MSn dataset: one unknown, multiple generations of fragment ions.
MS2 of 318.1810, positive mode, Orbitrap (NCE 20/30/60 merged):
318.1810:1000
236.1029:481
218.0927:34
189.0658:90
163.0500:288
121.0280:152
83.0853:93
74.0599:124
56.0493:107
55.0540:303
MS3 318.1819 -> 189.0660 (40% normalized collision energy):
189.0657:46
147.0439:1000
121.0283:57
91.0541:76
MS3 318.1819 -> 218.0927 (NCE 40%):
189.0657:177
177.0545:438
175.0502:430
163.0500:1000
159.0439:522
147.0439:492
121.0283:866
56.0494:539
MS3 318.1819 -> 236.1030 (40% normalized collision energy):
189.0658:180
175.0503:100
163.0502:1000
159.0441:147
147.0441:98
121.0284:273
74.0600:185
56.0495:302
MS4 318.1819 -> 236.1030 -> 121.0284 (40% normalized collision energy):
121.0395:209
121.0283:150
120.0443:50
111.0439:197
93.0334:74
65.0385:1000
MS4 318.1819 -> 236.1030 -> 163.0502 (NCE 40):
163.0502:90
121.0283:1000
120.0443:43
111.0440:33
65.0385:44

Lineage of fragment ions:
C17H24N3O3+ -(C7H15NO)-> C10H9N2O2+
C17H24N3O3+ -(C6H12O)-> C11H12N3O2+
C17H24N3O3+ -(C6H10)-> C11H14N3O3+ -(C3H7NO)-> C8H7N2O2+
adduct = [M+H]+
formula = C17H23N3O3
smiles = c1(-c2ccc(OCC(O)CNC3CCCCC3)cc2)nnco1
